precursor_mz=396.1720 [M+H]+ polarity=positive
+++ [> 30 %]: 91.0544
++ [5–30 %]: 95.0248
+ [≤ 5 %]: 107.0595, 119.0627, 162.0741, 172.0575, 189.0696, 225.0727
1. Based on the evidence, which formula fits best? C22H22FN3O3
2. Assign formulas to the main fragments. 107.0595 C6H7N2+, 91.0544 C7H7+
3. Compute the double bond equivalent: 13
4. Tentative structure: Fc1cc(NC(=O)C2CCOC2c2ccnn2Cc2ccccc2)ccc1OC
5. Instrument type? Bruker timsTOF Pro 2
6. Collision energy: 60 eV
7. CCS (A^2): 199.1
